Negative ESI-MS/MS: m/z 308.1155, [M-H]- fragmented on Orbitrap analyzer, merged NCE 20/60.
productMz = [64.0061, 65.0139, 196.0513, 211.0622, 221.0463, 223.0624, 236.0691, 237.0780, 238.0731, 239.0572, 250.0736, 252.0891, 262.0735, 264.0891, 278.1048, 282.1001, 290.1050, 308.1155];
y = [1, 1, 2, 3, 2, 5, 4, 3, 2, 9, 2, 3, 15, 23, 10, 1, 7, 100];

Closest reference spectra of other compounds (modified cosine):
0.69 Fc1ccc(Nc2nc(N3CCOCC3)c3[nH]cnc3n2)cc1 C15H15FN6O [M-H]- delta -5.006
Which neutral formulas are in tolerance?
C8H17ClFN9O (-0.3 ppm), C16H15N5O2 (+0.7 ppm), C10H20ClF4N3O (-1.1 ppm), C8H16F5N5O2 (+1.2 ppm), C14H20N3O3P (-4.7 ppm); 16 CHNOPSFCl formulas within 5 ppm
Which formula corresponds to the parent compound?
C16H15N5O2
Write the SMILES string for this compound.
O=c1nc(-c2ccccc2)[nH]c2nc(N3CCOCC3)ncc12
